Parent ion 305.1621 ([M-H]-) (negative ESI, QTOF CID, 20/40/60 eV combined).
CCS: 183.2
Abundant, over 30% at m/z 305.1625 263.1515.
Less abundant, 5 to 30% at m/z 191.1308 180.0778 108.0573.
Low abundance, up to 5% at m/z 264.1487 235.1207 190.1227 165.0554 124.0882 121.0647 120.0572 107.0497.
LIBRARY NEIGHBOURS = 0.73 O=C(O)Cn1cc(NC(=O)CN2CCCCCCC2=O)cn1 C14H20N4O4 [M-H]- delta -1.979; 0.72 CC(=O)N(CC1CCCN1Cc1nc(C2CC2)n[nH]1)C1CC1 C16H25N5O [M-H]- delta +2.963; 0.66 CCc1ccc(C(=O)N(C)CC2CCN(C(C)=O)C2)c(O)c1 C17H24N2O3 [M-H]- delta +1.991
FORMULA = C15H22N4O3
PRECURSOR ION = C15H21N4O3-
GROUPS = ester, amide, pyrrolidine, pyrimidine
SMILES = O=C(OCC)c1cnc(NCC2CCN(C(C)=O)C2)nc1C
NAME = ethyl 2-{[(1-acetylpyrrolidin-3-yl)methyl]amino}-4-methylpyrimidine-5-carboxylate
